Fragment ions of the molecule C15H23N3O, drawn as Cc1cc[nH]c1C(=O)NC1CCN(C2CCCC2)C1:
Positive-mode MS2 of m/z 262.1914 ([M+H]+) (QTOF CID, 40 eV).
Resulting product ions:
68.0496 (I=3) (C4H6N+)
69.0699 (I=4) (C5H9+)
70.0653 (I=72) (C4H8N+)
80.0497 (I=9) (C5H6N+)
85.0399 (I=2)
87.0918 (I=15) (C4H11N2+)
98.0967 (I=3) (C6H12N+)
108.0447 (I=100) (C6H6NO+)
113.0713 (I=12) (C5H9N2O+)
138.1283 (I=36) (C9H16N+)
155.1551 (I=81) (C9H19N2+)
181.1342 (I=9) (C10H17N2O+)
